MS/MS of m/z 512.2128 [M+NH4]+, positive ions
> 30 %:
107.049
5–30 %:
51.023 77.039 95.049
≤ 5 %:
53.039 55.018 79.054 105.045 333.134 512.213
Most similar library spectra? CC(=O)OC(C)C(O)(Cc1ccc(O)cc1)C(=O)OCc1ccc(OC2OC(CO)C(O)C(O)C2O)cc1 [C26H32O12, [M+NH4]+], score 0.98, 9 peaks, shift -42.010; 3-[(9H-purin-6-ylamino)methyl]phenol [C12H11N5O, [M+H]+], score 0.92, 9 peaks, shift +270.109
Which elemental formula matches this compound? C24H30O11
Can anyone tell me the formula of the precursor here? C24H34NO11+
Which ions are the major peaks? 107.049 C7H7O+; 95.049 C6H7O+; 79.054 C6H7+; 77.039 C6H5+; 55.018 C3H3O+; 53.039 C4H5+; 51.023 C4H3+
Any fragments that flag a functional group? 107.049 = hydroxybenzyl; 77.039 = phenyl
Tentative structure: CC(O)C(O)(Cc1ccc(O)cc1)C(=O)OCc1ccc(OC2OC(CO)C(O)C(O)C2O)cc1
What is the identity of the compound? challenge-204
Which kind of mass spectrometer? Orbitrap ID-X, MSn scans merged into one pseudo-MS2
Which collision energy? merged NCE 15/20/40/60
